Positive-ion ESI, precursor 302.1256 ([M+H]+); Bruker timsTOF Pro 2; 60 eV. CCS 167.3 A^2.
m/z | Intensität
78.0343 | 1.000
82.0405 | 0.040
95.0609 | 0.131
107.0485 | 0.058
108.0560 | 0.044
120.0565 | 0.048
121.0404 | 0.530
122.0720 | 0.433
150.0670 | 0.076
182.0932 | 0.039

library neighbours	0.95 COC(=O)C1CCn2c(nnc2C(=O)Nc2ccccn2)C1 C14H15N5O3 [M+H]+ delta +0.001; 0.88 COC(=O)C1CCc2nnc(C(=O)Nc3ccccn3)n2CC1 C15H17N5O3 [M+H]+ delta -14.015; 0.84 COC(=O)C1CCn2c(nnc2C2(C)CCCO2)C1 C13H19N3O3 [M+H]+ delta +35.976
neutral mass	301.1175
formula	C14H15N5O3
fragments	150.0670 C7H8N3O+, 122.0720 C6H8N3+, 121.0404 C6H5N2O+, 95.0609 C5H7N2+, 78.0343 C5H4N+
rdbe	10
groups	ester, amide, methoxy, pyridine
smiles	COC(=O)C1CCc2nnc(C(=O)Nc3ccccn3)n2C1
